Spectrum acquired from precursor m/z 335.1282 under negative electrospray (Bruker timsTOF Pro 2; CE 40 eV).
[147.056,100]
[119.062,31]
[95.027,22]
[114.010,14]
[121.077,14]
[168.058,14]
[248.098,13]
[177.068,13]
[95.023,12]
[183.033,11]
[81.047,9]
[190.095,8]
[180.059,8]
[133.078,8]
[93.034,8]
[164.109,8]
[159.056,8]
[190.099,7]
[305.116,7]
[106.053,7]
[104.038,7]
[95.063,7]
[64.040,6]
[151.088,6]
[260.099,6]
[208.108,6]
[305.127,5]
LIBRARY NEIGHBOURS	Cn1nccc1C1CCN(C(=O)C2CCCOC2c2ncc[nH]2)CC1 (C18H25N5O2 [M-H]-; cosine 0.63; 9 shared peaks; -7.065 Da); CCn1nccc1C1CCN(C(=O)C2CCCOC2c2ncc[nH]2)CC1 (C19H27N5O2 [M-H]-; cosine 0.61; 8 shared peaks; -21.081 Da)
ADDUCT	[M-H]-
CANDIDATE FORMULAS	C16H21ClN4O2 (+0.5 ppm), C14H17F5N4 (-5.5 ppm), C13H21FN2O7 (+6.5 ppm); 64 CHNOPSFCl formulas within 10 ppm
FORMULA	C16H21ClN4O2
RDBE	8
GROUPS	amide; pyrazole; aryl chloride
SMILES	CN(Cc1cc(Cl)cn1C)C(=O)C1CCCOC1c1ccn[nH]1
